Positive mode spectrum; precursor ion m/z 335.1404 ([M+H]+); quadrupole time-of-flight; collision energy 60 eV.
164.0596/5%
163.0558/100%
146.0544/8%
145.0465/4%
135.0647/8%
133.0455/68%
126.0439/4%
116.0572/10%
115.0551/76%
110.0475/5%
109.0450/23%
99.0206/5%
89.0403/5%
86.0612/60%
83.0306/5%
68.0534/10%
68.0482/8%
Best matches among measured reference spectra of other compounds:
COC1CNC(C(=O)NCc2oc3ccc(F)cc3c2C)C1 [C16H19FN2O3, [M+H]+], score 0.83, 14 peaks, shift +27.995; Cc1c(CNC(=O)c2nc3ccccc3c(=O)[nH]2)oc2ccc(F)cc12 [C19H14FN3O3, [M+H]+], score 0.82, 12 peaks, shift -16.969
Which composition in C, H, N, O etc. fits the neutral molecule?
C17H19FN2O4
SMILES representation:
C(C)(=O)N1CC(O)CC1C(=O)NCc1oc2ccc(F)cc2c1C
